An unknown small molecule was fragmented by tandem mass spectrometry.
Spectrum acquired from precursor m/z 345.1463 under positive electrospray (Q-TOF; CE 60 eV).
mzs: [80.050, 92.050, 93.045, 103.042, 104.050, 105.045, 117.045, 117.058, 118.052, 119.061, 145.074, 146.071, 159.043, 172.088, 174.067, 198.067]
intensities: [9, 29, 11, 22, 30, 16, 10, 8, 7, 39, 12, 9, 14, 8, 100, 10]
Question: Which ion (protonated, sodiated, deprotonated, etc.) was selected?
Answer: [M+H]+
Question: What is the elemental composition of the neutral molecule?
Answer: C19H16N6O
Question: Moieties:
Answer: amide, benzene ring, pyrazole, pyrimidine
Question: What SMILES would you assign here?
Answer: Cn1ncc(C(=O)Nc2cnc(-c3ccccc3)nc2)c1-n1cccc1
